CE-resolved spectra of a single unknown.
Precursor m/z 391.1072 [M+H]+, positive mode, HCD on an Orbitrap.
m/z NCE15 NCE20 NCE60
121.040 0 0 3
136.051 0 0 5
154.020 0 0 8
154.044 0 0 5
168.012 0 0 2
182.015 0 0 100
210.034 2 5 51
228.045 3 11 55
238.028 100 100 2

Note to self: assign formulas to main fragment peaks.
238.028 C9H8N3O3S+
What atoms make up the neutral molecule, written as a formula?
C17H18N4O5S
Give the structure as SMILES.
S1CC(=O)N(C)c2c1cnn(CC(=O)Nc1ccc(OC)cc1OC)c2=O
